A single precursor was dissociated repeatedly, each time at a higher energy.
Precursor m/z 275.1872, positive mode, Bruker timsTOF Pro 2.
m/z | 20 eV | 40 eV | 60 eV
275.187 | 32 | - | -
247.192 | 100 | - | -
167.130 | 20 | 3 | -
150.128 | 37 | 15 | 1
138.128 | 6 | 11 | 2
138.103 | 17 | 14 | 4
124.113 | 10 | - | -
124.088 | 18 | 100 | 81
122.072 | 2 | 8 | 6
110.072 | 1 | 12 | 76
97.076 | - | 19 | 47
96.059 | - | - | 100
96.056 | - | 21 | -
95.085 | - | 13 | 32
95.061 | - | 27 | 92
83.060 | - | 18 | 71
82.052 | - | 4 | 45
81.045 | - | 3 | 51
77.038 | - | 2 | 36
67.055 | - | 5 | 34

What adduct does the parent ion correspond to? [M+H]+. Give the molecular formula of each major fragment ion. 247.192 C14H23N4+, 167.130 C8H15N4+, 150.128 C10H16N+, 138.128 C9H16N+, 138.103 C7H12N3+, 124.088 C6H10N3+, 110.072 C5H8N3+, 97.076 C5H9N2+. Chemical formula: C15H22N4O. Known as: 4-[(cyclohex-3-en-1-yl)methyl]-1-(1-methyl-1H-pyrazol-4-yl)piperazin-2-one. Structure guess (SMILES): Cn1cc(N2CCN(CC3CC=CCC3)CC2=O)cn1.
